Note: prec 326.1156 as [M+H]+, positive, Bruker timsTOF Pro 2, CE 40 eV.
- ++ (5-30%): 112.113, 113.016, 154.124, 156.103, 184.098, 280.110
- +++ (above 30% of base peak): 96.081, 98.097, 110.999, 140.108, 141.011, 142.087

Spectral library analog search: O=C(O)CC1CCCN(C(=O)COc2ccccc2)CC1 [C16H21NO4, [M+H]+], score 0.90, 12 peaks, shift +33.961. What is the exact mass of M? 325.1081. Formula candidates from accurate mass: C11H17F2N3O6 (-0.7 ppm), C16H20ClNO4 (+0.7 ppm), C14H22ClF2NOS (+1.4 ppm), C18H11N7 (+2.2 ppm), C10H15N9O2S (+4.3 ppm); 56 CHNOPSFCl formulas within 10 ppm. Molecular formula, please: C16H20ClNO4. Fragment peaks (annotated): 142.087 C7H12NO2+; 140.108 C8H14NO+; 96.081 C6H10N+. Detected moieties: carboxylic acid, amide, benzene ring, aryl chloride. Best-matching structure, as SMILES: c1cc(OCC(=O)N2CCCC(CC(=O)O)CC2)ccc1Cl. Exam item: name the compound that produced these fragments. 2-{1-[2-(4-chlorophenoxy)acetyl]azepan-4-yl}acetic acid.
